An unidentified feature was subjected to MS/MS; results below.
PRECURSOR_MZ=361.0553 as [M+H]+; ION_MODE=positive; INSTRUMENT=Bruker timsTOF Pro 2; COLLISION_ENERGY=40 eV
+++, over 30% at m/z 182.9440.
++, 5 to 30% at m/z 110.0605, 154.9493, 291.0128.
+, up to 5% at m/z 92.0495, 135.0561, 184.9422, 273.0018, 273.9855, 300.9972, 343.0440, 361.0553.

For [M+H]+ the neutral molecule weighs 361.0553 - 1.0073 = 360.0480.
Elemental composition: C17H17BrN2O2, +1.9 ppm, RDBE 10.
Taking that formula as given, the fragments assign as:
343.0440 C17H16BrN2O+, loss of water (H2O)
291.0128 C13H12BrN2O+, loss of C4H6O
273.0018 C13H10BrN2+, loss of C4H8O2
182.9440 C7H4BrO+, loss of C10H14N2O
154.9493 C6H4Br+, loss of C11H14N2O2
Structural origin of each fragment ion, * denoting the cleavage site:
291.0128 *Nc1cccc(NC(=O)c2ccccc2Br)c1
182.9440 *C(=O)c1ccccc1Br
154.9493 *c1ccccc1Br
The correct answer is 2-bromo-N-[3-(2-methylpropanamido)phenyl]benzamide, C17H17BrN2O2, SMILES c1ccc(Br)c(C(=O)Nc2cccc(NC(=O)C(C)C)c2)c1.
